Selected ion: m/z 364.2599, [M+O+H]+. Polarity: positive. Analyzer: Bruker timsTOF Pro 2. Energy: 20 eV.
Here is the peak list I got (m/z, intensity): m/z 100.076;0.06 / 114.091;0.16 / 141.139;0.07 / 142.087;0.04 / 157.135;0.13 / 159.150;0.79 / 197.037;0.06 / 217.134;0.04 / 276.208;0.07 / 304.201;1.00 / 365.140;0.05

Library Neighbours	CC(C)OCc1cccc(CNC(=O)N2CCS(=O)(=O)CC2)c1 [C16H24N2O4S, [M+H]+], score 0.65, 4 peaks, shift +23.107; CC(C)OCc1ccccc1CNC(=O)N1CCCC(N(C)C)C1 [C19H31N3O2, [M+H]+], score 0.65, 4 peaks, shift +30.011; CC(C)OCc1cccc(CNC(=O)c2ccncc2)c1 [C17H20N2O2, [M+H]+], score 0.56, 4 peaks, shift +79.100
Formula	C20H33N3O2
Precursor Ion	C20H34N3O3+
Fragments	304.201 C17H26N3O2+, 276.208 C16H26N3O+, 157.135 C8H17N2O+, 141.139 C8H17N2+, 114.091 C6H12NO+
Smiles	CC(C)OCc1ccccc1CNC(=O)N1CCCN(C(C)C)CC1
